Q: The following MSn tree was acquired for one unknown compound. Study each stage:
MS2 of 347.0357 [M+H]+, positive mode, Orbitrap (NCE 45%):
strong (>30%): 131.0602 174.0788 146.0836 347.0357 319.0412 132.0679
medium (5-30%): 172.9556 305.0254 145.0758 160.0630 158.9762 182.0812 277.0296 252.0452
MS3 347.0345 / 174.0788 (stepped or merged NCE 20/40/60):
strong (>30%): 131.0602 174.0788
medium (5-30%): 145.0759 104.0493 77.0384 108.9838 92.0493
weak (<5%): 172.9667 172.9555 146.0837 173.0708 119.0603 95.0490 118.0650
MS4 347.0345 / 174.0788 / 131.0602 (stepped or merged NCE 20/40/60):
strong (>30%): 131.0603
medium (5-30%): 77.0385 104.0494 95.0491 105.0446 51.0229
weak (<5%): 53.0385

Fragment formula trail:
C17H13Cl2N2O2+, minus C7H3Cl2O gives C10H10N2O+, minus C2H3O gives C8H7N2+
{"formula": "C17H12Cl2N2O2", "name": "1-(3,4-dichlorophenyl)-2-[(3-methyl-2-quinoxalinyl)oxy]ethanone", "smiles": "Cc1nc2ccccc2nc1OCC(=O)c1ccc(Cl)c(Cl)c1"}
